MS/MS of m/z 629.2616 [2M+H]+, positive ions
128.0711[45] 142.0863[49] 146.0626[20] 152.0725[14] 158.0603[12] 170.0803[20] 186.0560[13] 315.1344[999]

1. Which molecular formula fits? C17H18N2O4
2. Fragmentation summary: 315.1344 C17H19N2O4+; 142.0863 C7H12NO2+; 128.0711 C6H10NO2+
3. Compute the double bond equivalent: 10
4. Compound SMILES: O=C(O)C1CCCN(C(=O)Cn2ccc(=O)c3ccccc32)C1
5. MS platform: Bruker timsTOF Pro 2
6. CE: 60 eV
7. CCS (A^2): 245.2
